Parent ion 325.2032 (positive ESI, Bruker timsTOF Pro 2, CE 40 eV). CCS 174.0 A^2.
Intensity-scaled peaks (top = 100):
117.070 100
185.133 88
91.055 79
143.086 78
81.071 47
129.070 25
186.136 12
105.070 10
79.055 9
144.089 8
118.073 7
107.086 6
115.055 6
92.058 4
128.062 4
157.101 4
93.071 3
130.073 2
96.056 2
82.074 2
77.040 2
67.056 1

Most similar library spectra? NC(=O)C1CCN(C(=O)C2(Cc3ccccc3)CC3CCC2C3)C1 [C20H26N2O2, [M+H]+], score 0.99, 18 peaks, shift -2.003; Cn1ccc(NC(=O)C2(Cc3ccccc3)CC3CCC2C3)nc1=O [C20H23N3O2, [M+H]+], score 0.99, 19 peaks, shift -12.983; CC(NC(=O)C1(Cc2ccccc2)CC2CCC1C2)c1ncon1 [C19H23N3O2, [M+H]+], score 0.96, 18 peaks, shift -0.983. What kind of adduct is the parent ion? [M+H]+. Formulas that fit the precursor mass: C11H26ClFN8 (+1.9 ppm), C19H24N4O (+2.8 ppm), C18H29ClN2O (-2.8 ppm), C9H22F2N10O (+4.0 ppm), C15H30ClFN2O2 (-6.4 ppm); 23 CHNOPSFCl formulas within 10 ppm. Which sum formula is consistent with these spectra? C19H24N4O. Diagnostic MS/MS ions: 91.055 = benzyl/tropylium. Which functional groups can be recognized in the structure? amide, benzene ring. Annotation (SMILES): CC(NC(=O)C1(Cc2ccccc2)CC2CCC1C2)c1nc[nH]n1.
